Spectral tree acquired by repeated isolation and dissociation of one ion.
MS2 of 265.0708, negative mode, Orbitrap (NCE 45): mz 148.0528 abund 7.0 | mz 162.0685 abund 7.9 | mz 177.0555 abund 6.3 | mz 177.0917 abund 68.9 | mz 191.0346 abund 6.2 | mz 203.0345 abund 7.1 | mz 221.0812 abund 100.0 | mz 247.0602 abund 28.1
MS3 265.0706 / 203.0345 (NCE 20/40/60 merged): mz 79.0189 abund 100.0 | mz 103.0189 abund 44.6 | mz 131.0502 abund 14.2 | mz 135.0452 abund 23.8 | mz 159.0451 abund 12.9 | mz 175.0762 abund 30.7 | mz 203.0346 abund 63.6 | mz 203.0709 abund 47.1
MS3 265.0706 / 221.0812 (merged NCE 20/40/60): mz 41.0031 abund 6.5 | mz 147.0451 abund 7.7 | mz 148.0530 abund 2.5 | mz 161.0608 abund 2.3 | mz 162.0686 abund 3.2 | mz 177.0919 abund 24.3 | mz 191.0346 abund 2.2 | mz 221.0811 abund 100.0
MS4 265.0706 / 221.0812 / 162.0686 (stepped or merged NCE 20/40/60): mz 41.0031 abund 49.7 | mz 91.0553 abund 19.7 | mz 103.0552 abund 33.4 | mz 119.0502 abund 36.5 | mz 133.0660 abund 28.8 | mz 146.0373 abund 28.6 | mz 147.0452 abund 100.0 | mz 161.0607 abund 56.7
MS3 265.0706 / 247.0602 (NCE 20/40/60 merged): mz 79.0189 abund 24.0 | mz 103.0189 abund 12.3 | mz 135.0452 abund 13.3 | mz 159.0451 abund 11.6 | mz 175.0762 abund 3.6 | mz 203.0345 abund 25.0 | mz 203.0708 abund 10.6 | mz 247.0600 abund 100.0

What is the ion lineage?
C13H13O6-, minus C2H6O2 gives C11H7O4-
C13H13O6-, minus CO2 gives C12H13O4-, minus C2H3O2 gives C10H10O2-
C13H13O6-, minus H2O gives C13H11O5-
- Precursor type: [M-H]-
- Give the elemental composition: C13H14O6
- What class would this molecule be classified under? Benzene and substituted derivatives / Benzoic acids and derivatives
- Which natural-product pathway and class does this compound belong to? Shikimates and Phenylpropanoids / Coumarins / Isocoumarins
- Elucidated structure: O1C(=O)c2c(O)c(C(=O)O)c(O)c(C)c2C(C)C1C
- Name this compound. Dihydrocitrinone
- Typical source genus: Penicillium
